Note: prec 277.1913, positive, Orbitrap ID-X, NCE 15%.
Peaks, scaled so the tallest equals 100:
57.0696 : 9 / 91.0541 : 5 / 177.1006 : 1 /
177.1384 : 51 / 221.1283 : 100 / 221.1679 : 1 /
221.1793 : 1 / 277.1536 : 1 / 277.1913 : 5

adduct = [M+H]+
neutral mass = 276.1838
precursor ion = C16H25N2O2+
fragments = 221.1283 C12H17N2O2+; 177.1384 C11H17N2+; 91.0541 C7H7+; 57.0696 C4H9+
neutral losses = C4H8 (butene) to 221.1283; C5H8O2 (a Boc group, as isobutene + CO2) to 177.1384
diagnostic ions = 91.0541 = benzyl/tropylium; 57.0696 = butyl cation
formula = C16H24N2O2
rdbe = 6
groups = tertiary amine, carbamate, benzene ring, piperazine
smiles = CC(C)(C)OC(=O)N1CCN(Cc2ccccc2)CC1
